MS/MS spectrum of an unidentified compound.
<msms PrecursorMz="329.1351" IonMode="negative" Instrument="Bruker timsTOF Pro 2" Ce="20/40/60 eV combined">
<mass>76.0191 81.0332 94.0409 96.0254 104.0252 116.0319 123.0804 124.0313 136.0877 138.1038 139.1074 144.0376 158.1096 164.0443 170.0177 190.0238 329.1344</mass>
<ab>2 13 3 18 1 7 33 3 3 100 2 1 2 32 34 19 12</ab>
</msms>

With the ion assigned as [M-H]-, the free molecule has mass 329.1351 + 1.0073 = 330.1424.
57 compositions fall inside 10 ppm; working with C13H17F3N6O (+2.4 ppm; RDBE 7).
So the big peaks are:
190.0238 C6H3F3N3O-, loss of C7H13N3
170.0177 C6H2F2N3O-, loss of C7H14FN3
164.0443 C5H5F3N3-, loss of C8H11N3O
138.1038 C7H12N3-, loss of C6H4F3N3O
116.0319 C5H4F2N-, loss of C8H12FN5O
The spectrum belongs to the C13H17F3N6O compound CCCc1cc(NC(=O)Nc2ccn(CC(F)(F)F)n2)n(C)n1.
